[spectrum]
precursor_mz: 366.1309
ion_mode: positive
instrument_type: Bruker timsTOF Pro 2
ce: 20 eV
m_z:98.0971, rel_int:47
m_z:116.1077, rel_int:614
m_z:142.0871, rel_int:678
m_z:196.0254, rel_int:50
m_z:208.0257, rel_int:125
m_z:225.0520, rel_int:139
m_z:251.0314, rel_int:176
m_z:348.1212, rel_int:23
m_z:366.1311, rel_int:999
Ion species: [M+H]+. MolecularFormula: C17H23N3O2S2. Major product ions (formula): 251.0314 C11H11N2OS2+; 225.0520 C10H13N2S2+; 208.0257 C10H10NS2+; 142.0871 C7H12NO2+; 116.1077 C6H14NO+. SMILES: Cc1nc(-c2ccc(CCNC(=O)N3CCC(CO)CC3)s2)cs1.
